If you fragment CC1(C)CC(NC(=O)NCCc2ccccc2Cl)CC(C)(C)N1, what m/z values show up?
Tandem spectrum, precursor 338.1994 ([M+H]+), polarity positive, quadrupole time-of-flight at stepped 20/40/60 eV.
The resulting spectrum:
81.0701   10% "C6H9+"
84.0809   51% "C5H10N+"
95.0857   3% "C7H11+"
103.0546   4% "C8H7+"
123.1174   18% "C9H15+"
139.0313   6% "C8H8Cl+"
140.1439   7% "C9H18N+"
157.1705   10% "C9H21N2+"
167.1189   3% "C9H15N2O+"
183.1497   12% "C10H19N2O+"
199.0635   4% "C9H12ClN2O+"
265.1107   9% "C14H18ClN2O+"
321.1724   5% "C18H26ClN2O+"
338.1997   100% "C18H29ClN3O+"
